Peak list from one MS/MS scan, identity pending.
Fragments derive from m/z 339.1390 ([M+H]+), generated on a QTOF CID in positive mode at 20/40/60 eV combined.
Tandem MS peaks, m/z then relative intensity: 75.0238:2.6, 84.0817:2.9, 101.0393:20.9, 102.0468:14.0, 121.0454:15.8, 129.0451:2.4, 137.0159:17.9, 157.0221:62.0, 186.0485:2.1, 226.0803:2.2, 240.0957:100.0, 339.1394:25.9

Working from [M+H]+: M = 339.1390 - 1.0073 = 338.1317 Da.
Mass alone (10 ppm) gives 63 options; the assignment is C16H20ClFN4O, error +2.2 ppm, RDBE 8.
Product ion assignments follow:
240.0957 C13H16ClFN+, loss of C3H5N3O
157.0221 C8H7ClF+, loss of C8H14N4O
121.0454 C8H6F+, loss of C8H15ClN4O
Annotated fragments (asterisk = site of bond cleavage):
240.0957 *C1CCCN(CCc2c(F)cccc2Cl)C1
157.0221 *CCc1c(F)cccc1Cl
121.0454 *CCc1c(*)cccc1F
Formula C16H20ClFN4O - structure OCc1cn(C2CCCN(CCc3c(F)cccc3Cl)C2)nn1.
